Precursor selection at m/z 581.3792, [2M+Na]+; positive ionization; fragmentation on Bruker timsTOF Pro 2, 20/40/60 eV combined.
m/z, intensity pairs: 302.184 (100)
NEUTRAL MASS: 279.1947
FORMULA: C15H25N3O2
FRAGMENTS: 302.184 C15H25N3NaO2+
